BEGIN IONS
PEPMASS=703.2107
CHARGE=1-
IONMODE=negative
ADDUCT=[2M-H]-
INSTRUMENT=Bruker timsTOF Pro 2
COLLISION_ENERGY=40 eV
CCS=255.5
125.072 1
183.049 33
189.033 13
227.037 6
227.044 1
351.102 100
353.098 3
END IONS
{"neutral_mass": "352.1093", "formula": "C16H20N2O5S", "fragments": "351.102 C16H19N2O5S-; 189.033 C6H9N2O3S-; 183.049 C9H11O2S-", "groups": "carboxylic acid; sulfonamide; benzene ring", "smiles": "Cc1noc(C)c1N(C)S(=O)(=O)c1cc(C(=O)O)ccc1C(C)C"}
